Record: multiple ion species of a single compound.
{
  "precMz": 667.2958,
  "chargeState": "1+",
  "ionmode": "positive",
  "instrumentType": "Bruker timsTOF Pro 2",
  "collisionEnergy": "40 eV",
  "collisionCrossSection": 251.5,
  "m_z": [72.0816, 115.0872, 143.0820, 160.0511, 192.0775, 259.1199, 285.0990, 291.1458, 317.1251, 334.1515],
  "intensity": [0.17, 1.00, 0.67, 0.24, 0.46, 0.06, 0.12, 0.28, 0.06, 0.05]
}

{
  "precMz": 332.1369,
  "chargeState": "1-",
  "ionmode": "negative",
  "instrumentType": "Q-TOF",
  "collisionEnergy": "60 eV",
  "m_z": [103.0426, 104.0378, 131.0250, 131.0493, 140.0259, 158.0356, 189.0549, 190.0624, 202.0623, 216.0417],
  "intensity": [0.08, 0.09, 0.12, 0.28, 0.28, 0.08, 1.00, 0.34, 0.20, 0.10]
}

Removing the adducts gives 333.1443 from 667.2958 as [2M+H]+; 333.1442 from 332.1369 as [M-H]-.
What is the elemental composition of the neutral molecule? C15H19N5O4
Annotated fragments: from the [M-H]- precursor, 216.0417 C10H6N3O3-; 202.0623 C10H8N3O2-; 190.0624 C9H8N3O2-; 140.0259 C8H2N3-; 131.0250 C7H3N2O-
Molecular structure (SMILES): CCCC(NC(N)=O)C(=O)Nc1ccc2[nH]nc(C(=O)OC)c2c1
